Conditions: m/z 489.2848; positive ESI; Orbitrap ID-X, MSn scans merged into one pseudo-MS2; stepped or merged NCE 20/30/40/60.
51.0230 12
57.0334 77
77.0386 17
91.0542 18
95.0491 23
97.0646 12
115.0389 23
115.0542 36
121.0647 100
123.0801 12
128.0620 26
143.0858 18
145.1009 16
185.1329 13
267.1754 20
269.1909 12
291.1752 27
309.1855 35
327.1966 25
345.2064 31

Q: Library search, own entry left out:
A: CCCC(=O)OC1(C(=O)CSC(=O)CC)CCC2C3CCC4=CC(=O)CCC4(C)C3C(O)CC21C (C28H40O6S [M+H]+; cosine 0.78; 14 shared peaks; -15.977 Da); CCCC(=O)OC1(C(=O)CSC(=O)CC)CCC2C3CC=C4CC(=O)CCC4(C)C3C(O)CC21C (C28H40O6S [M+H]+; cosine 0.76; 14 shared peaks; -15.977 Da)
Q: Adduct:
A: [M+H]+
Q: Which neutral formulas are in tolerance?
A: C28H40O7 (+0.2 ppm), C19H42F2N6O2S2 (-0.7 ppm), C24H37ClN8O (-0.7 ppm); 75 CHNOPSFCl formulas within 5 ppm
Q: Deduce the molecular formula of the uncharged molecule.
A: C28H40O7
Q: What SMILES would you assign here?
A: O=C(COC(=O)CC)C1(OC(=O)CCC)CCC2C3CCC4=CC(=O)CCC4(C)C3C(O)CC21C
Q: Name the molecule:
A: Hydrocortisone buteprate
